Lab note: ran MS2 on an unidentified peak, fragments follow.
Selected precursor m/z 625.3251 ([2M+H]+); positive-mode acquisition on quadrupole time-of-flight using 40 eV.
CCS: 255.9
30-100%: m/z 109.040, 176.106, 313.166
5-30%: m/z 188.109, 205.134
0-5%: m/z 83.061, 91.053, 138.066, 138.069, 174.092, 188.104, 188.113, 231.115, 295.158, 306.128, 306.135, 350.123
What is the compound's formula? C17H20N4O2. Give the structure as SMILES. Cc1[nH]ncc1C(=O)NCC1CC(=O)N(C)C1c1ccccc1. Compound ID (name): 5-methyl-N-{[(2R,3S)-1-methyl-5-oxo-2-phenylpyrrolidin-3-yl]methyl}-1H-pyrazole-4-carboxamide.
